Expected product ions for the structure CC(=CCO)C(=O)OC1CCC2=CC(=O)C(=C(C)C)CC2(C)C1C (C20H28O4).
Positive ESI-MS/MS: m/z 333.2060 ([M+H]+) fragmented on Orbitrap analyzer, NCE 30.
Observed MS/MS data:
95.085 40 C7H11+
147.080 59 C10H11O+
161.096 47 C11H13O+
175.112 21 C12H15O+
217.159 100 C15H21O+
